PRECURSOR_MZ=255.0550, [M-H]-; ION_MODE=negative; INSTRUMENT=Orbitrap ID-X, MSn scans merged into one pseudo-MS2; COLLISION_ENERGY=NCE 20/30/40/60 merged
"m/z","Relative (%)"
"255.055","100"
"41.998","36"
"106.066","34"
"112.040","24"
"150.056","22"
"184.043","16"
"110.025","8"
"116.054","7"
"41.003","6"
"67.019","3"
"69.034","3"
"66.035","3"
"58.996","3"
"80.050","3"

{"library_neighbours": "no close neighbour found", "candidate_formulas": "C7H14FN2O5P (-0.6 ppm), C8H14ClFN2O4 (-1.3 ppm), C6H10F2N4O5 (+1.4 ppm), C9H12N4O3S (-2.9 ppm); 15 CHNOPSFCl formulas within 5 ppm", "formula": "C9H12N4O3S", "diagnostic_ions": "41.998 = cyanate", "smiles": "O=C(c1n[nH]c(=O)[nH]c1=O)N1CCCSCC1"}
